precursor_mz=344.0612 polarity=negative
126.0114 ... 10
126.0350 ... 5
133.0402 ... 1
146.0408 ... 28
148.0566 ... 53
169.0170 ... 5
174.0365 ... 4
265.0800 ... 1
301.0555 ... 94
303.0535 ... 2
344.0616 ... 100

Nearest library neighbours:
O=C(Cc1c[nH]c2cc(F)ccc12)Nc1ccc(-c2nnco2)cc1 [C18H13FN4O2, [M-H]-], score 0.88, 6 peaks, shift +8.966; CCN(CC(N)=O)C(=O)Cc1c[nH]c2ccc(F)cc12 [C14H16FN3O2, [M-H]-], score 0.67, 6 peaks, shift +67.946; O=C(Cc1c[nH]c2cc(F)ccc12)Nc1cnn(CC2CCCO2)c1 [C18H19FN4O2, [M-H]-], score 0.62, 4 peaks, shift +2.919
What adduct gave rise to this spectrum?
[M-H]-
Formula:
C17H13ClFN3O2
Label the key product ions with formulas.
301.0555 C16H11ClFN2O-; 148.0566 C9H7FN-; 146.0408 C9H5FN-
Write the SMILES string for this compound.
NC(=O)c1cc(NC(=O)Cc2c[nH]c3cc(F)ccc23)ccc1Cl
MS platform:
Bruker timsTOF Pro 2
Collision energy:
stepped 20/40/60 eV
CCS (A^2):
175.4
